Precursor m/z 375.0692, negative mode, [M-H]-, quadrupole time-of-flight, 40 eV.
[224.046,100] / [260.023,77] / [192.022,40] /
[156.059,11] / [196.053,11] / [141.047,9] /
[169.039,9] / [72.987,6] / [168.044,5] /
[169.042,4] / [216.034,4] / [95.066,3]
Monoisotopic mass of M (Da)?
376.0761
Elemental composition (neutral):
C17H17ClN4O2S
Note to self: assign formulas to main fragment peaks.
192.022 C10H7ClNO-, 169.039 C10H5N2O-, 156.059 C6H10N3S-
Groups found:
amide; benzene ring; aryl chloride
Suggested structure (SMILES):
CCCCc1nnc(NC(=O)c2c(-c3ccccc3Cl)noc2C)s1
